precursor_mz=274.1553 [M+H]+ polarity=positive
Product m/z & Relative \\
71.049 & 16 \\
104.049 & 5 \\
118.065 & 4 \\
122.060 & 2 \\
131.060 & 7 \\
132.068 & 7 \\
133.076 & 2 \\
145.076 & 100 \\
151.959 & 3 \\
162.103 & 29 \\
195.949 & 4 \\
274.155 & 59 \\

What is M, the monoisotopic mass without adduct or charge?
273.1477
Candidate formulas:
C15H19N3O2 (+1.1 ppm), C10H22F3N3S (-2.3 ppm), C12H23ClF3N (+3.3 ppm), C13H24NO3P (-5.0 ppm); 8 CHNOPSFCl formulas within 5 ppm
Chemical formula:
C15H19N3O2
Double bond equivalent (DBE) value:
8
Structure, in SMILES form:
O=C(CC1CCCO1)NCCc1c[nH]c2ncccc12
Which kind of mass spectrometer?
Orbitrap ID-X
Collision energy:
merged NCE 20/30/60
